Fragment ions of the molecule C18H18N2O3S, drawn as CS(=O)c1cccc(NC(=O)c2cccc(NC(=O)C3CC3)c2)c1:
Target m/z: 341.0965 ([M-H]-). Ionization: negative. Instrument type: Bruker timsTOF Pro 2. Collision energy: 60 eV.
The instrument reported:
major [over 30%] | 134.0249,165.9972
moderate [5 to 30%] | 84.0450,90.0350,92.0506,138.0014,150.0021,159.0683,224.0599,240.0356,267.0207
minor [up to 5%] | 207.0553
